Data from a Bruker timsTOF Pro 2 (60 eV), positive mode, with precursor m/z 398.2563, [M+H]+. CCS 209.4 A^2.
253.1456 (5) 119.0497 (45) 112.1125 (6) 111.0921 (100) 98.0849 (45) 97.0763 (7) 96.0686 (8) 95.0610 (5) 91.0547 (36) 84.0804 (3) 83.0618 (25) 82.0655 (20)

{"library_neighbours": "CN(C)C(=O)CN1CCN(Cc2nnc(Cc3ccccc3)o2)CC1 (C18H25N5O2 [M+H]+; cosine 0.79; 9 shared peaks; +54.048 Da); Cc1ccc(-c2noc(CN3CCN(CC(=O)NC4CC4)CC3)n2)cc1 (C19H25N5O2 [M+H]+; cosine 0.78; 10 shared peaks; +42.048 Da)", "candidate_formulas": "C17H34F3N5S (+0.8 ppm), C20H36N3O3P (-1.0 ppm), C22H31N5O2 (+3.1 ppm); 38 CHNOPSFCl formulas within 10 ppm", "formula": "C22H31N5O2", "precursor_ion": "C22H32N5O2+", "fragments": "112.1125 C7H14N+; 111.0921 C6H11N2+; 98.0849 C5H10N2+; 97.0763 C5H9N2+; 96.0686 C5H8N2+; 91.0547 C7H7+; 83.0618 C4H7N2+; 82.0655 C5H8N+", "diagnostic_ions": "84.0804 = tetrahydropyridinium (piperidine type)", "rdbe": "10", "groups": "amide; tertiary amine; benzene ring; piperidine; piperazine", "smiles": "C1(C)CCCCN1C(=O)CN1CCN(Cc2noc(-c3ccccc3C)n2)CC1"}
